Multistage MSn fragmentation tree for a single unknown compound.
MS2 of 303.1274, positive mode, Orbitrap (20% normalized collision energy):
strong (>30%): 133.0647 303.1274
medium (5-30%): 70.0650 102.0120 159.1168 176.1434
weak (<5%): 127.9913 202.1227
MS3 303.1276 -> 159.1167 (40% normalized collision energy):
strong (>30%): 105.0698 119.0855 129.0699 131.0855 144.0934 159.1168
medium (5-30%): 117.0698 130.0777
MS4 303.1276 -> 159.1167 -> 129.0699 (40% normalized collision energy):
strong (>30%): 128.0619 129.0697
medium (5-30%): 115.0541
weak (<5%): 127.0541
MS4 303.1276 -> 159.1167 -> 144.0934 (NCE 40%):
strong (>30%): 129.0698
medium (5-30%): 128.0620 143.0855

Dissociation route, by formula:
C15H19N4OS+ -(C3H4N4OS)-> C12H15+ -(C2H6)-> C10H9+
C15H19N4OS+ -(C3H4N4OS)-> C12H15+ -(CH3)-> C11H12+
adduct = [M+H]+
formula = C15H18N4OS
name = 2-(2,5-dimethylphenyl)-N-(1,2,3-thiadiazol-5-yl)pyrrolidine-1-carboxamide
smiles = Cc1ccc(C)c(C2CCCN2C(=O)Nc2cnns2)c1
